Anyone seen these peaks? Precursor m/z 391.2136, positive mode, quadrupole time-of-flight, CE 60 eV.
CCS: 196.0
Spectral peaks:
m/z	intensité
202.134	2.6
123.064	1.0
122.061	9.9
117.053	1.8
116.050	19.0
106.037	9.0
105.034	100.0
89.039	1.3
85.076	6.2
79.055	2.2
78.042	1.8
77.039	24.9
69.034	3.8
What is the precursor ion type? [M+H]+
Which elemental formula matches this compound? C23H26N4O2
Q: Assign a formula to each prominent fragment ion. 122.061 C7H8NO+, 116.050 C8H6N+, 105.034 C7H5O+, 85.076 C4H9N2+, 77.039 C6H5+
SMILES: CC(CC(=O)N1CCN(Cc2ccc(C#N)cc2)CC1)NC(=O)c1ccccc1
What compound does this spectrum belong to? N-(4-{4-[(4-cyanophenyl)methyl]piperazin-1-yl}-4-oxobutan-2-yl)benzamide
